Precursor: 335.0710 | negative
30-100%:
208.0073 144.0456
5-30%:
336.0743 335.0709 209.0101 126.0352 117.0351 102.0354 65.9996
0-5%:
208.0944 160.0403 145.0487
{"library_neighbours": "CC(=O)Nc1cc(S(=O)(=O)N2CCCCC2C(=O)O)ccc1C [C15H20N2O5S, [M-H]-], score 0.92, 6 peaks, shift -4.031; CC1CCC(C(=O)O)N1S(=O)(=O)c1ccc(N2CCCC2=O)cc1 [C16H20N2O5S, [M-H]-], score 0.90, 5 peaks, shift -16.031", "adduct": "[M-H]-", "neutral_mass": "336.0780", "formula": "C15H16N2O5S", "precursor_ion": "C15H15N2O5S-", "smiles": "O=C(O)C1CCCCN1S(=O)(=O)c1ccccc1-c1ccno1", "name": "1-[2-(1,2-oxazol-5-yl)benzenesulfonyl]piperidine-2-carboxylic acid", "instrument": "Bruker timsTOF Pro 2", "collision_energy": "20/40/60 eV combined", "ccs": "173.3"}
